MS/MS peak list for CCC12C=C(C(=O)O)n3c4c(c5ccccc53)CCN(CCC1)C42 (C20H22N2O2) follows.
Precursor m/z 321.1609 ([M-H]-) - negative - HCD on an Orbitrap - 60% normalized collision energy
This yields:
(44.9978 | 84) CHO2-
(142.0660 | 333) C10H8N-
(167.0612 | 270) C11H7N2-
(168.0692 | 74) C11H8N2-
(169.0770 | 999) C11H9N2-
(245.1088 | 67) C17H13N2-
(275.1551 | 267) C19H19N2-
(277.1705 | 211) C19H21N2-
